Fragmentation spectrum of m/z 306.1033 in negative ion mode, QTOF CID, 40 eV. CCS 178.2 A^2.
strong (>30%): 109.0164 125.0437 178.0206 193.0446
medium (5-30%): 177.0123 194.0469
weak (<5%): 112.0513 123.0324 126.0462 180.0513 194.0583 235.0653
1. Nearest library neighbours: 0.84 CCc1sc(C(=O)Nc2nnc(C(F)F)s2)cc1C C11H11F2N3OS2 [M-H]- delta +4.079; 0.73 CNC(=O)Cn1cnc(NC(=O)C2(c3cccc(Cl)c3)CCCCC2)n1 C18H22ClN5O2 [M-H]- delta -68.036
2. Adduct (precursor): [M-H]-
3. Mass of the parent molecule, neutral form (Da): 307.1103
4. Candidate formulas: C13H17N5O2S (+0.9 ppm), C14H18N3O3P (+6.5 ppm), C7H19F2N5O4S (-6.5 ppm), C7H17ClF3N7O (-9.6 ppm); 39 CHNOPSFCl formulas within 10 ppm
5. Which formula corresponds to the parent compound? C13H17N5O2S
6. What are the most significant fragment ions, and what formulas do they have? 235.0653 C10H11N4OS-; 125.0437 C7H9S-; 123.0324 C4H3N4O-; 109.0164 C3HN4O-
7. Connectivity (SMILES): CNC(=O)Cn1cnc(NC(=O)c2ccc(C(C)C)s2)n1
